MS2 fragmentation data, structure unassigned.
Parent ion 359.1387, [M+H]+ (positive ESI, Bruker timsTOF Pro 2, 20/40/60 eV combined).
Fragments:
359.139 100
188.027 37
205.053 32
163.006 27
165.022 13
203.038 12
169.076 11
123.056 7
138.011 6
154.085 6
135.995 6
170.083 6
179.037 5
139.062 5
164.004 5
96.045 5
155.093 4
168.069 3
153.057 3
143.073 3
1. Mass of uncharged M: 358.1309
2. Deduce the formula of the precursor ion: C17H20ClN6O+
3. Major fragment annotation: 205.053 C11H10ClN2+; 188.027 C11H7ClN+; 163.006 C8H4ClN2+
4. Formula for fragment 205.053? C11H10ClN2+
5. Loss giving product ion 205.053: C6H10N4O
6. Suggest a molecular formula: C17H19ClN6O
7. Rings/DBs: 11
8. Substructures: tertiary amine, aniline nitrogen, nitrile, benzene ring, pyrrolidine, pyrimidine, aryl chloride
9. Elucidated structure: Nc1nc(CN(C)C2CCN(c3cc(Cl)ccc3C#N)C2)cc(=O)[nH]1
